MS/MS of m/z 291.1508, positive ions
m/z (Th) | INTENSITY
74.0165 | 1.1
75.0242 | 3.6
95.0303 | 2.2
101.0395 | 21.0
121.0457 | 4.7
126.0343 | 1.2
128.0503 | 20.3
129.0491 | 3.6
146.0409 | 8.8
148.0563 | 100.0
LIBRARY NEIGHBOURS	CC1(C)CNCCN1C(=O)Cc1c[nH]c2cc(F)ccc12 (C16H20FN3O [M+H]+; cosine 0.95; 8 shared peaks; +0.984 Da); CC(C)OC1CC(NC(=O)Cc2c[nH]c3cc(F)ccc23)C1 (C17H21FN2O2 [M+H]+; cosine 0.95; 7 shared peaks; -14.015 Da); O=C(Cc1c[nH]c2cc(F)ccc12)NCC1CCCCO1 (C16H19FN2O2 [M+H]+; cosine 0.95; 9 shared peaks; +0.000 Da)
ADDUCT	[M+H]+
NEUTRAL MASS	290.1431
CANDIDATE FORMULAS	C7H21F2N6O2P (+1.2 ppm), C11H22F4N2S (-1.6 ppm), C16H19FN2O2 (+1.6 ppm), C13H20F2N2O3 (-2.3 ppm), C19H18N2O (+5.6 ppm); 18 CHNOPSFCl formulas within 10 ppm
FORMULA	C16H19FN2O2
PRECURSOR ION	C16H20FN2O2+
FRAGMENTS	148.0563 C9H7FN+, 146.0409 C9H5FN+
SMILES	COCC1CCC1NC(=O)Cc1c[nH]c2cc(F)ccc12
INSTRUMENT	Bruker timsTOF Pro 2
COLLISION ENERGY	60 eV
CCS	166.5
